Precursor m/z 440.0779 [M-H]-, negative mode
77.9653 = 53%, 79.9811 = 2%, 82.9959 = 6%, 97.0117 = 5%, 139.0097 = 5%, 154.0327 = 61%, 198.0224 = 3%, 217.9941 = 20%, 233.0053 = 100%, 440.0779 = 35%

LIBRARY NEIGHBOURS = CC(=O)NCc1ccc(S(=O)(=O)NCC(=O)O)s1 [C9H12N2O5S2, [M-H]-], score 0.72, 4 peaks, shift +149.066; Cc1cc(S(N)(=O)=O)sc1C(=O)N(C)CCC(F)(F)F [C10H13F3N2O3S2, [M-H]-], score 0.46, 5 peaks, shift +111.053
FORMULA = C18H23N3O4S3
PRECURSOR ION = C18H22N3O4S3-
NAME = 1-{[4-(DIMETHYLCARBAMOYL)THIOPHEN-2-YL]SULFONYL}-N-[(THIOPHEN-2-YL)METHYL]PIPERIDINE-4-CARBOXAMIDE
SMILES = CN(C)C(=O)c1csc(S(=O)(=O)N2CCC(C(=O)NCc3cccs3)CC2)c1
INSTRUMENT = Orbitrap ID-X
COLLISION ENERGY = stepped or merged NCE 20/45/60
